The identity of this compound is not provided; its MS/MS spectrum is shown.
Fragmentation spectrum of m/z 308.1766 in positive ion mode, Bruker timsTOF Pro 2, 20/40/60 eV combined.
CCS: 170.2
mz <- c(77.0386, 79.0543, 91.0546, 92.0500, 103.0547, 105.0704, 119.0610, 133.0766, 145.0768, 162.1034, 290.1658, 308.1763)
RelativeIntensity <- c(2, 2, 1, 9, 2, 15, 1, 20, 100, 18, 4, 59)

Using [M+H]+, the arithmetic 308.1766 - 1.0073 gives 307.1693 Da for M.
Candidates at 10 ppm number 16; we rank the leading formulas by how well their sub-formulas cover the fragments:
C19H21N3O +2.8 ppm, 100%
C16H22FN3O2 -0.9 ppm, 98%
C12H18FN9 +7.8 ppm, 98%
C16H25N3OS -8.2 ppm, 98%
C9H19F2N9O +4.1 ppm, 19%
For C19H21N3O, m/z 290.1658 corresponds to C19H20N3+; C12H18FN9 offers no such fragment.
Taking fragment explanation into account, C19H21N3O ranks highest (+2.8 ppm; RDBE 11).
My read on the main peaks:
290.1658 C19H20N3+, loss of water (H2O)
162.1034 C9H12N3+, loss of C10H10O
145.0768 C9H9N2+, loss of C10H13NO
133.0766 C8H9N2+, loss of C11H13NO
105.0704 C8H9+, loss of C11H13N3O
92.0500 C6H6N+, loss of C13H16N2O
Possible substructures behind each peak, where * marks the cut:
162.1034 *NCCc1nc2ccccc2[nH]1
145.0768 *CCc1nc2ccccc2[nH]1
133.0766 *Cc1nc2ccccc2[nH]1
105.0704 *C(C)c1ccccc1
Identified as CC(CC(=O)NCCc1nc2ccccc2[nH]1)c1ccccc1 (molecular formula C19H21N3O).
